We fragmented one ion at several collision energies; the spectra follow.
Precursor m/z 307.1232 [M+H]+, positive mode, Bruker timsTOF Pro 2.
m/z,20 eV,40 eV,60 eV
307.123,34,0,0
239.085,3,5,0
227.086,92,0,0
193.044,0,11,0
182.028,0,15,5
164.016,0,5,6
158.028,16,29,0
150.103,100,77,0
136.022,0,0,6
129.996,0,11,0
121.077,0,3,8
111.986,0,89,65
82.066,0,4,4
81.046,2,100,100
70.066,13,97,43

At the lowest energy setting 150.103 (C8H12N3+) is the base peak; at the highest, 81.046 (C4H5N2+) is.
Question: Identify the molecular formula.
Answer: C14H18N4O2S
Question: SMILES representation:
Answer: CCOC(=O)c1csc(C2CCCN2Cc2ncc[nH]2)n1
Question: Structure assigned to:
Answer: ethyl 2-{1-[(1H-imidazol-2-yl)methyl]pyrrolidin-2-yl}-1,3-thiazole-4-carboxylate
